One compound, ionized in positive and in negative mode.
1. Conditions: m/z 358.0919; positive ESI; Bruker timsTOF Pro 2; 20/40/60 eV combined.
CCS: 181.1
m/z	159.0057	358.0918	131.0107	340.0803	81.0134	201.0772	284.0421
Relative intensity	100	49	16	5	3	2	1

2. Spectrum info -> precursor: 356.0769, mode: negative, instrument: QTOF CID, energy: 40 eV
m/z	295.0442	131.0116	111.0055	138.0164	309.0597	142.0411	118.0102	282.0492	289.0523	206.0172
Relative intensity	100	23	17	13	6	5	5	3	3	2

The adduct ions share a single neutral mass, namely 357.0846 from 358.0919 as [M+H]+, 357.0842 from 356.0769 as [M-H]-.
formula	C17H10F3N5O
fragments	from the [M-H]- precursor, 309.0597 C16H7F2N4O-; 295.0442 C15H5F2N4O-; 138.0164 C7H2F2N-; 131.0116 C6H2F3-; 111.0055 C6HF2-
smiles	Cc1nc(NC(=O)c2c(F)cc(F)cc2F)n(-c2ccc(C#N)cc2)n1
